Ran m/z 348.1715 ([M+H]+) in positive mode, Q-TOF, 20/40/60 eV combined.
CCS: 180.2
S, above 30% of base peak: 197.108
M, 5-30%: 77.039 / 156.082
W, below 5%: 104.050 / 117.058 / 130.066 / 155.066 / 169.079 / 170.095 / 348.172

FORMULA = C21H21N3O2
SMILES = CC(=O)Nc1ccccc1OCc1nn(-c2ccccc2)c2c1CCC2
NAME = N-[2-({1-phenyl-1H,4H,5H,6H-cyclopenta[c]pyrazol-3-yl}methoxy)phenyl]acetamide
